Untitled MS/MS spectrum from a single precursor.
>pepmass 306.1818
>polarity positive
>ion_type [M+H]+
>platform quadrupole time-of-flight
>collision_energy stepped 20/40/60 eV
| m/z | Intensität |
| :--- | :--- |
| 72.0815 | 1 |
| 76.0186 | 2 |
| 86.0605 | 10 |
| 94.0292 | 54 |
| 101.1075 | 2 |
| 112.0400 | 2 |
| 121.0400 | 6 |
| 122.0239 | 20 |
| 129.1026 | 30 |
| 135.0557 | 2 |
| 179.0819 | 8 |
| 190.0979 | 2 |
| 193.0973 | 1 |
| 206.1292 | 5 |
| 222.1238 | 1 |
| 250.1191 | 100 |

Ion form [M+H]+; neutral M computed as 306.1818 - 1.0073 = 305.1745.
Mass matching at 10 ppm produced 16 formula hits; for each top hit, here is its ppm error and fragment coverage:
C9H23N9OS -0.3 ppm, 39%
C16H23N3O3 +1.9 ppm, 99%
C14H25F2N3S +2.6 ppm, 41%
C10H24N7O2P +5.3 ppm, 42%
C9H20FN9O2 +7.0 ppm, 44%
The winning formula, C16H23N3O3, shows a +1.9 ppm deviation and RDBE 7.
The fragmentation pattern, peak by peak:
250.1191 C12H16N3O3+, loss of butene (C4H8)
129.1026 C6H13N2O+, loss of C10H11NO2
122.0239 C6H4NO2+, loss of C10H20N2O
94.0292 C5H4NO+, loss of C11H20N2O2
86.0605 C4H8NO+, loss of C12H16N2O2
Cleavage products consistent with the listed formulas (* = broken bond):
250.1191 *Oc1ccc(C(=O)N2CC(=O)N(C)CC2C)nc1
129.1026 *N1CC(=O)N(C)CC1C
122.0239 *Oc1ccc(C(*)=O)nc1
94.0292 *Oc1ccc(*)nc1
In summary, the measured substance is C(=O)(c1ccc(OC(C)(C)C)cn1)N1CC(=O)N(C)CC1C, of composition C16H23N3O3.
